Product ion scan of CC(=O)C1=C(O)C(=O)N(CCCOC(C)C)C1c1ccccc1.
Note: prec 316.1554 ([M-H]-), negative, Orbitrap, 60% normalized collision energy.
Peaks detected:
strong (>30%): 145.0654 117.0705 130.0419 131.0497 200.0350
medium (5-30%): 41.9980 41.0028 173.0603
weak (<5%): 143.0499 158.0368 301.1321 127.0549
